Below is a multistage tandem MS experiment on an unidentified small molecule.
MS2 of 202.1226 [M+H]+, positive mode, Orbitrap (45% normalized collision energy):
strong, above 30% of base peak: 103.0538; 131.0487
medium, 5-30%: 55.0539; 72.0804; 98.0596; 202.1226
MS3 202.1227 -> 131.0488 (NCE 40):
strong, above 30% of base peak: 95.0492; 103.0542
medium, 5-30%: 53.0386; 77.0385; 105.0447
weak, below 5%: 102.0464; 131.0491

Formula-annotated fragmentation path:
C13H16NO+ -(C4H9N)-> C9H7O+
formula	C13H15NO
np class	Alkaloids / Lysine alkaloids
name	1-Cinnamoylpyrrolidine
smiles	c1ccccc1C=CC(=O)N1CCCC1
main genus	Piper
